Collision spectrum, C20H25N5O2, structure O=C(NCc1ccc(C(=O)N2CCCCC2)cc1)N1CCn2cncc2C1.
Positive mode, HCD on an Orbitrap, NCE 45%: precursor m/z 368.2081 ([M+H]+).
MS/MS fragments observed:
+++ (over 30%) | 301.1302, 283.1196 [C15H15N4O2+], 124.0870 [C6H10N3+], 122.0713 [C6H8N3+]
++ (5 to 30%) | 368.2083 [C20H26N5O2+], 255.1245 [C14H15N4O+], 245.1291 [C14H17N2O2+], 215.0820 [C12H11N2O2+], 187.0869 [C11H11N2O+], 160.0394 [C9H6NO2+], 81.0447 [C4H5N2+], 44.0495 [C2H6N+]
